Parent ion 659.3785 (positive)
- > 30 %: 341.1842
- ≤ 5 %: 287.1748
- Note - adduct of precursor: [2M+Na]+
- Neutral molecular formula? C18H26N2O3
- Which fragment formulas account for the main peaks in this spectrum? 341.1842 C18H26N2NaO3+
- Deduced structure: COC(CNC(=O)N1CCOCC2(CCC2)C1)c1ccccc1
- MS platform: Bruker timsTOF Pro 2
- Which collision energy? 40 eV
- Collision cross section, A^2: 255.1
